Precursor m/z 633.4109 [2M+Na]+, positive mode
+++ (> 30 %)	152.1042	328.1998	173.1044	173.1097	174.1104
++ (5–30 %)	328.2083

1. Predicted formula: C17H27N3O2
2. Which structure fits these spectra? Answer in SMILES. CC(C)C(NC(=O)NC1CCCCC1CO)c1ccccn1
3. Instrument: Bruker timsTOF Pro 2
4. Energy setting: 60 eV
5. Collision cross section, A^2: 258.1
